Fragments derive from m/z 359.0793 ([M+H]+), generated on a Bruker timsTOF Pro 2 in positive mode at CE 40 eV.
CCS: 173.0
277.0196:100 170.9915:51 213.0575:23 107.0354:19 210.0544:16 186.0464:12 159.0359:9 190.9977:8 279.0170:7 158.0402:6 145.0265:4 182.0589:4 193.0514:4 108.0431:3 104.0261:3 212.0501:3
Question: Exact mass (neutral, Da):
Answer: 358.0711
Question: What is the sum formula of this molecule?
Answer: C14H13F3N4O2S
Question: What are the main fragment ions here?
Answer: 277.0196 C11H6FN4O2S+, 170.9915 C7H4FO2S+, 107.0354 C4H3N4+
Question: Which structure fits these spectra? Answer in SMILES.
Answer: CC(C)n1cc(C#N)c(NS(=O)(=O)c2ccccc2C(F)(F)F)n1
